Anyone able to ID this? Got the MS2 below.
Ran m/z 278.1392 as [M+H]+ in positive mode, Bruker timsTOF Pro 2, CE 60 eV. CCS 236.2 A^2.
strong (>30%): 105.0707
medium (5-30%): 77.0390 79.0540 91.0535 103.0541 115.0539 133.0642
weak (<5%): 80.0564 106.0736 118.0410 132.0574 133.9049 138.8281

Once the [M+H]+ adduct is accounted for, M = 278.1392 - 1.0073 = 277.1319 Da.
formula_candidates=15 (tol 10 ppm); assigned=C15H19NO4; error=+1.9 ppm; rdbe=7
Product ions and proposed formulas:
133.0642 C9H9O+, loss of C6H11NO3
115.0539 C9H7+, loss of C6H13NO4
105.0707 C8H9+, loss of C7H11NO4
103.0541 C8H7+, loss of C7H13NO4
91.0535 C7H7+, loss of C8H13NO4; benzyl/tropylium
79.0540 C6H7+, loss of C9H13NO4
77.0390 C6H5+, loss of C9H15NO4; phenyl
Structure: CC(NC(=O)C1COc2ccccc2C1)C(C)C(=O)O (C15H19NO4).
